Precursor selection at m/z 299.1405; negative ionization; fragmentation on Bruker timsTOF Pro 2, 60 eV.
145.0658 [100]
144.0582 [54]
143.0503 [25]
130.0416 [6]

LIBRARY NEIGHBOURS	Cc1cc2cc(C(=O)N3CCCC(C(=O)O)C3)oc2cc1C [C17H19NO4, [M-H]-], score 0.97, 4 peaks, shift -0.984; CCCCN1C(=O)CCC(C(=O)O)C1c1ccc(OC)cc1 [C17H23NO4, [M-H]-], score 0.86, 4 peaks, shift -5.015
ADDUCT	[M-H]-
FORMULA	C17H20N2O3
GROUPS	amide, lactam, benzene ring, furan
SMILES	Cc1cc2occ(C(=O)NCC3CCCC(=O)N3)c2cc1C
